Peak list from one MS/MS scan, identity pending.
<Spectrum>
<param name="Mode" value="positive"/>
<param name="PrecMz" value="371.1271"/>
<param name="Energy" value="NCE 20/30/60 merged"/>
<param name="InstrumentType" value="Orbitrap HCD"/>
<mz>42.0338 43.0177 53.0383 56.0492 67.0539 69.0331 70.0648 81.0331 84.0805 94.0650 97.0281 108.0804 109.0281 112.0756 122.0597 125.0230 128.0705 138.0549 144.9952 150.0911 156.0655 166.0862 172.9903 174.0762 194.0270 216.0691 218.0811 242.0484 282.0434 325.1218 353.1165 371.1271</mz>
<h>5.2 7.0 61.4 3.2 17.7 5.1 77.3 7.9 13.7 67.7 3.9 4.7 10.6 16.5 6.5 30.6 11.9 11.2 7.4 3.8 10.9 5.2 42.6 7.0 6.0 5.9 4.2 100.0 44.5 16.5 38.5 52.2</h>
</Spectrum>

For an [M+H]+ ion, the uncharged species has mass 371.1271 - 1.0073 = 370.1198 Da.
Q: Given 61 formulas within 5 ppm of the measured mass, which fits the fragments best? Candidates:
C16H22N2O6S -0.1 ppm, 100%
C14H24F2N2O3S2 +0.5 ppm, 98%
C14H16F2N6O4 -0.8 ppm, 92%
C15H20FN4O4P -2.2 ppm, 99%
Tied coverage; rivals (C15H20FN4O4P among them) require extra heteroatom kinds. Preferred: C16H22N2O6S, -0.1 ppm, RDBE 7.
With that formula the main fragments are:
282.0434 C12H12NO5S+, loss of C4H11NO
242.0484 C10H12NO4S+, loss of C6H11NO2
94.0650 C6H8N+, loss of C10H15NO6S
70.0648 C4H8N+, loss of C12H15NO6S; pyrrolinium (proline/pyrrolidine immonium)
53.0383 C4H5+, loss of C12H18N2O6S
Fragment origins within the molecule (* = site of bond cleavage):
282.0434 *C(=O)C1CCCN(C(=O)c2cc(S(*)(=O)=O)c(C)o2)C1
242.0484 *C(=O)c1cc(S(=O)(=O)N2CCCC2)c(C)o1
70.0648 *N1CCCC1
53.0383 *CCCC*
Formula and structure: C16H22N2O6S; Cc1oc(C(=O)N2CCCC(C(=O)O)C2)cc1S(=O)(=O)N1CCCC1
